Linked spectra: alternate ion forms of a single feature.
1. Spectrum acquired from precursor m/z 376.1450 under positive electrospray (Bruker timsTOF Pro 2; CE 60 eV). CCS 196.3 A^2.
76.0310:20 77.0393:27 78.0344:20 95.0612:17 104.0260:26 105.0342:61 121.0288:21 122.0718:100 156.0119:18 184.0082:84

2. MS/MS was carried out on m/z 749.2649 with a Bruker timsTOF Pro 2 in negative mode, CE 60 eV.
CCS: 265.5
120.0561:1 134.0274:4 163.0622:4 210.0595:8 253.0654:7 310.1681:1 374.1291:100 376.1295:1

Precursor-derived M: 375.1377 from 376.1450 as [M+H]+, 375.1361 from 749.2649 as [2M-H]-.
Formula: C17H21N5O3S
Fragments: from the [2M-H]- precursor, 374.1291 C17H20N5O3S-, 253.0654 C11H13N2O3S-, 210.0595 C10H12NO2S-, 134.0274 C4H8NO2S-
Smiles: O=C(NC1CCc2ncnn2C1)c1cccc(S(=O)(=O)NCC2CC2)c1
Name: 3-[(cyclopropylmethyl)sulfamoyl]-N-{5H,6H,7H,8H-[1,2,4]triazolo[1,5-a]pyridin-6-yl}benzamide
